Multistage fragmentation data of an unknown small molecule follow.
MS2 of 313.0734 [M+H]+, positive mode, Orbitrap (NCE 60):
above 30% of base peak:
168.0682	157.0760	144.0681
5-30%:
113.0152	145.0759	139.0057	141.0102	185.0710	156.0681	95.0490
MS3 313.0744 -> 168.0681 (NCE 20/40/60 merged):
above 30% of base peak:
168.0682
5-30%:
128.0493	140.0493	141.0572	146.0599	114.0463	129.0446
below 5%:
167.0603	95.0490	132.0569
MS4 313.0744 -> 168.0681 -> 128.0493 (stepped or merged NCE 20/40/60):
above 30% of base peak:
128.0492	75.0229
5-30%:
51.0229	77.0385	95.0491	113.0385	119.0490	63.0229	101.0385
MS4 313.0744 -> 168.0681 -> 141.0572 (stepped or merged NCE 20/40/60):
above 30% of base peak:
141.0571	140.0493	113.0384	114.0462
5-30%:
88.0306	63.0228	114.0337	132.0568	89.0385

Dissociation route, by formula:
C17H14ClN2O2+ -(C6H6ClO2)-> C11H8N2+ -(C2H2N)-> C9H6N+
C17H14ClN2O2+ -(C6H6ClO2)-> C11H8N2+ -(CHN)-> C10H7N+
Anyone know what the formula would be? C17H13ClN2O2. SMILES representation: O=C(COc1ccc(Cl)cc1)Nc1cccc2cccnc12.
